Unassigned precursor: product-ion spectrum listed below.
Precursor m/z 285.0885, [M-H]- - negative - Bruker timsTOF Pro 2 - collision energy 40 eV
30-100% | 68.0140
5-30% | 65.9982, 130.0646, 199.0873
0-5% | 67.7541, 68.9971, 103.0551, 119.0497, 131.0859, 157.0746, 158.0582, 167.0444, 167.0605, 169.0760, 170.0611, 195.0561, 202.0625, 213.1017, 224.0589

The [M-H]- assignment implies a neutral mass of 285.0885 + 1.0073 = 286.0958 Da.
Considering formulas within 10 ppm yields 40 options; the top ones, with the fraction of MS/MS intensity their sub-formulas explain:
C15H14N2O4 +1.5 ppm, 99%
C10H15ClN6O2 +4.5 ppm, 98%
C9H15N6O3P +5.1 ppm, 99%
C8H11FN8O3 +6.9 ppm, 99%
C13H11FN6O -7.2 ppm, 96%
Fragment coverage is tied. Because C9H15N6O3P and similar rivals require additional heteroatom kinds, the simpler C15H14N2O4 is chosen (+1.5 ppm; RDBE 10).
Consistent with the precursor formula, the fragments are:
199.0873 C12H11N2O-, loss of C3H2O3
130.0646 C9H8N-, loss of C6H5NO4
68.0140 C3H2NO-, loss of C12H11NO3
65.9982 C3NO-, loss of C12H13NO3
The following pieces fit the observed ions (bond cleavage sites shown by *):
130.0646 *c1ccc2c(c1)CN(*)CC2
68.0140 *c1ccon1
65.9982 *c1ccon1
Verdict: 2-[2-(1,2-oxazol-3-yl)acetyl]-1,2,3,4-tetrahydroisoquinoline-7-carboxylic acid, formula C15H14N2O4, SMILES O=C(O)c1ccc2c(c1)CN(C(=O)Cc1ccon1)CC2.
